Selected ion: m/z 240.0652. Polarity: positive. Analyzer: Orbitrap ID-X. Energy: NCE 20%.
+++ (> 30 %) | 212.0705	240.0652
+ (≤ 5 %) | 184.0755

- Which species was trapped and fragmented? [M+H-H2O]+
- Which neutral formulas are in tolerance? C14H11NO4 (-1.2 ppm), C7H8FN7O3 (+4.8 ppm), C9H14F3NO2S (-4.8 ppm); 13 CHNOPSFCl formulas within 5 ppm
- What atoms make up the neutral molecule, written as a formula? C14H11NO4
- Deduce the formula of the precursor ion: C14H10NO3+
- Losses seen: CO (carbon monoxide) to 212.0705
- Inferred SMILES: O=C(O)c1occc1CN1C(=O)Cc2ccccc21
